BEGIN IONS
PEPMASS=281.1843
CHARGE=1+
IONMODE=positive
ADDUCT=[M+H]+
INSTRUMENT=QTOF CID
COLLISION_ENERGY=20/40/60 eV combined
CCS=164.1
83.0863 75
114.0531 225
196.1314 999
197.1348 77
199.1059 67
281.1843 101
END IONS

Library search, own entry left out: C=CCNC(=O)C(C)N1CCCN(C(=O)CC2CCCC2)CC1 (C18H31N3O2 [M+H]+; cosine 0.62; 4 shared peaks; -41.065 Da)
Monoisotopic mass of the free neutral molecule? 280.1762
What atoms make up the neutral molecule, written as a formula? C13H23F3N2O
Write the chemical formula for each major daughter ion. 196.1314 C9H17F3N+, 114.0531 C3H7F3N+, 83.0863 C6H11+
What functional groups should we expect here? amide; primary amine; trifluoromethyl
Name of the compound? (2S)-2-amino-N-cyclohexyl-N-(3,3,3-trifluoropropyl)butanamide
SMILES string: CCC(N)C(=O)N(CCC(F)(F)F)C1CCCCC1
